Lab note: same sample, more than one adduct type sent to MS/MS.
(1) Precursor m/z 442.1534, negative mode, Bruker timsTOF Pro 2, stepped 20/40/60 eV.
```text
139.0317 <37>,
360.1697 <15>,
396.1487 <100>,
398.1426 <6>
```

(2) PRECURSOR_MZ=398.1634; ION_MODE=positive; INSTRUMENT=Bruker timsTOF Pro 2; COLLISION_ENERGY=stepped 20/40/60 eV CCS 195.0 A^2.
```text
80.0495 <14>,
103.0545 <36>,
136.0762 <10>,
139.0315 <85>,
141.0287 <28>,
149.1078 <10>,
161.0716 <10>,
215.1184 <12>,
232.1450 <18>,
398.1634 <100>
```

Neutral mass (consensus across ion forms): 397.1552 from 442.1534 as [M+HCOO]-; 397.1561 from 398.1634 as [M+H]+
Provide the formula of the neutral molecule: C22H24ClN3O2
Assign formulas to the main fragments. from the [M+HCOO]- precursor, 396.1487 C22H23ClN3O2-, 360.1697 C22H22N3O2-, 139.0317 C8H8Cl-
Resolved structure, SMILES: CC(C(=O)NCC1CC(=O)N(C2CC2)C1c1ccncc1)c1ccccc1Cl
